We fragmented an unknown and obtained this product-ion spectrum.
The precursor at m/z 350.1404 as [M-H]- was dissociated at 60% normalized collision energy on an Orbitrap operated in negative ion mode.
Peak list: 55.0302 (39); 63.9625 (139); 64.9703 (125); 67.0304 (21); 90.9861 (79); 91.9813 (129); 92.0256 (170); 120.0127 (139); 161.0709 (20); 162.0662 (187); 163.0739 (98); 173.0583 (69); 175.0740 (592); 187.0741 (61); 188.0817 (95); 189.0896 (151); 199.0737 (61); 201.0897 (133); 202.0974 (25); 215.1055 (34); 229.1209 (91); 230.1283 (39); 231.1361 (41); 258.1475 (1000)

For [M-H]- the neutral molecule weighs 350.1404 + 1.0073 = 351.1477.
There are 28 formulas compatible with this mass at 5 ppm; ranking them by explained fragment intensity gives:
C14H21N7O2S -0.2 ppm, 100%
C16H24F3NO2S -0.9 ppm, 93%
C11H19F6N5O -4.9 ppm, 73%
Anyone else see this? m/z 92.0256 fits C4H2N3- from C14H21N7O2S but nothing from C16H24F3NO2S.
Formula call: C14H21N7O2S | -0.2 ppm | RDBE 8
Product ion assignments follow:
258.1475 C12H16N7-, loss of C2H4O2S
189.0896 C8H9N6-, loss of C6H11NO2S
175.0740 C7H7N6-, loss of C7H13NO2S
120.0127 C3H6NO2S-, loss of C11H14N6
92.0256 C4H2N3-, loss of C10H18N4O2S
Fragments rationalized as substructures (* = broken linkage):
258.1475 *CN(*)C1CCN(c2nnc(-c3ccn[nH]3)n2C)CC1
120.0127 *N1CCCS1(=O)=O
ID: Cn1c(-c2ccn[nH]2)nnc1N1CCC(N2CCCS2(=O)=O)CC1  FORMULA: C14H21N7O2S
